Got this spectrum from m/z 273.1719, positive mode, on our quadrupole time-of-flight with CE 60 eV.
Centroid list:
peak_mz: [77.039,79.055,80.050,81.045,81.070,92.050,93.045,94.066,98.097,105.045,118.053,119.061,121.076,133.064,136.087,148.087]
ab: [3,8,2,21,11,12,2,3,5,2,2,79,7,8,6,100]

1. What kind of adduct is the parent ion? [M+H]+
2. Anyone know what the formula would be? C15H20N4O
3. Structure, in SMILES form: C1CCC2NC(=O)CN(c3ccnc(C4CC4)n3)C2C1
